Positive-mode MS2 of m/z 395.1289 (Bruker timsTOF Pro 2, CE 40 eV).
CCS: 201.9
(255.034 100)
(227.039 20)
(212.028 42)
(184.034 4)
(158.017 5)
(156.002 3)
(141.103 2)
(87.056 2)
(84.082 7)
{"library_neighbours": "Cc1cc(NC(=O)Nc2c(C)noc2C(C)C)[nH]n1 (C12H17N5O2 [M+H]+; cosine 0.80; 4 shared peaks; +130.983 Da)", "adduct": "[M+H]+", "neutral_mass": "394.1208", "candidate_formulas": "C16H19FN6O3S (-1.8 ppm), C18H20ClFN4O3 (+2.1 ppm), C11H23FN2O12 (-4.8 ppm), C11H17ClF2N10O2 (+6.0 ppm), C13H22F4N2O5S (+7.8 ppm); 175 CHNOPSFCl formulas within 10 ppm", "formula": "C18H20ClFN4O3", "smiles": "O=C1CN(C(=O)NC2CCN(c3ccc(F)c(Cl)c3)C2=O)CN1CC1CC1", "name": "N-[1-(3-chloro-4-fluorophenyl)-2-oxopyrrolidin-3-yl]-3-(cyclopropylmethyl)-4-oxoimidazolidine-1-carboxamide"}
